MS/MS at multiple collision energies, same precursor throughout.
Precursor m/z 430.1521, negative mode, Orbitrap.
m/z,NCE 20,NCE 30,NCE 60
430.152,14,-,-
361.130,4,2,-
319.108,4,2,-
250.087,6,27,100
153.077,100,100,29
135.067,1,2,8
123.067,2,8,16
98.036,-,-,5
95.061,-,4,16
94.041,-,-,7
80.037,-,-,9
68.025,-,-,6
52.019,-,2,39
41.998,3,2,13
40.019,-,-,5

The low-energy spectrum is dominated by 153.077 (C6H9N4O-), the high-energy spectrum by 250.087 (C16H12NO2-).
Adduct	[M-H]-
Fragments	250.087 C16H12NO2-, 153.077 C6H9N4O-, 123.067 C5H7N4-, 52.019 C3H2N-, 41.998 CNO-
Formula	C23H21N5O4
Smiles	COC(=O)c1cccc(C#Cc2cccc(NC(=O)N3CCn4nnc(CO)c4C3)c2)c1
